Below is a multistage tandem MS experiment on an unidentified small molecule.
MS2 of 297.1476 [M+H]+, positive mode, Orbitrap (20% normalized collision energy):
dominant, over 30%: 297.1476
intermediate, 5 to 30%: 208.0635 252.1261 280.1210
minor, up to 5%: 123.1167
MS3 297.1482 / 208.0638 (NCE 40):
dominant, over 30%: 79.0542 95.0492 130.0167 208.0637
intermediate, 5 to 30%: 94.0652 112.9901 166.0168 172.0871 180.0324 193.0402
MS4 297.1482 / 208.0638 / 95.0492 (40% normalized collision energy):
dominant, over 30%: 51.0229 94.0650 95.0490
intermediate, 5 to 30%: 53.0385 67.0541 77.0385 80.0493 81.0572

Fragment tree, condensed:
C14H22ClN4O+, minus C4H11NO gives C10H11ClN3+
{"formula": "C14H21ClN4O", "smiles": "CC(C)(CC1CCCN(c2ncncc2Cl)C1)C(N)=O"}
